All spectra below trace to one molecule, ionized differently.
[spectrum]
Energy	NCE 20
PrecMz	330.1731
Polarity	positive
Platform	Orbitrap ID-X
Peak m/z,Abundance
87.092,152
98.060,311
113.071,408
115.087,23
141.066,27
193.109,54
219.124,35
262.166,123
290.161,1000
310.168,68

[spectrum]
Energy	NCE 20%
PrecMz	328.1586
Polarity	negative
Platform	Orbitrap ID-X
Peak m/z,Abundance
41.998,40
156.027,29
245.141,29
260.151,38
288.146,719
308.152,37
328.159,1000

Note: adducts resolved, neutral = 329.1658 from 330.1731 as [M+H]+, 329.1659 from 328.1586 as [M-H]-.
1. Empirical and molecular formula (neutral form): C14H21F2N5O2
2. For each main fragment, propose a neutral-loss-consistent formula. from the [M-H]- precursor, 308.152 C14H19FN5O2-; 288.146 C14H18N5O2-; 260.151 C13H18N5O-; 41.998 CNO-
3. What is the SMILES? CC(C)Cn1ncc(NC(=O)N2CCNC(=O)C2C)c1C(F)F
